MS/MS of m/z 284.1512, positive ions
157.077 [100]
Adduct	[M+H]+
Formula	C15H17N5O
Fragments	157.077 C10H9N2+
Groups	benzene ring, pyrazole
Smiles	CCCc1nnc(NCc2cnn(-c3ccccc3)c2)o1
Name	N-[(1-phenyl-1H-pyrazol-4-yl)methyl]-5-propyl-1,3,4-oxadiazol-2-amine
Instrument	Bruker timsTOF Pro 2
Collision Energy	20 eV
Ccs	172.0
